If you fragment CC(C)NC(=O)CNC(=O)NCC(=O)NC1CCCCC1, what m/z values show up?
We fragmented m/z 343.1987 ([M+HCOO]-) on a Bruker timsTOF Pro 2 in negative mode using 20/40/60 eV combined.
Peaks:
297.193;100 = C14H25N4O3-
181.098;27 = C9H13N2O2-
155.119;46 = C8H15N2O-
141.067;27 = C6H9N2O2-
115.087;19 = C5H11N2O-
